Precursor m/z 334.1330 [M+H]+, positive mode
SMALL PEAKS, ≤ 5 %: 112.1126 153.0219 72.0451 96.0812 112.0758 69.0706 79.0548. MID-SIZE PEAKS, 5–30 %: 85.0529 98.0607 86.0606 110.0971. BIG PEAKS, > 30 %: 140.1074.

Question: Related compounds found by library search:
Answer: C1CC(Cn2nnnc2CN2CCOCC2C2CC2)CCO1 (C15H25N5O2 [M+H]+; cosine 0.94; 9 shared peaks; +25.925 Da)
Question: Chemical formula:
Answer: C17H20ClN3O2
Question: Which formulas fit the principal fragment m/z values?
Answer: 140.1074 C8H14NO+; 110.0971 C7H12N+; 98.0607 C5H8NO+; 86.0606 C4H8NO+; 85.0529 C4H7NO+
Question: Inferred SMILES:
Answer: Clc1cccc(-c2noc(CCN3CCOCC3C3CC3)n2)c1
Question: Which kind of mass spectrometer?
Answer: Bruker timsTOF Pro 2
Question: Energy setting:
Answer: 40 eV
Question: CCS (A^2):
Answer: 178.9
